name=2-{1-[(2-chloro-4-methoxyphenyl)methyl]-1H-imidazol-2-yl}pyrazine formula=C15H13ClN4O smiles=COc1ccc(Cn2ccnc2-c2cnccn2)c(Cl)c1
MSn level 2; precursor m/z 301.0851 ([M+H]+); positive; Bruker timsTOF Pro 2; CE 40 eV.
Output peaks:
Peak m/z   int
91.054     8
125.016    2
155.026    100
Ion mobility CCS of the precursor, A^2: 164.8
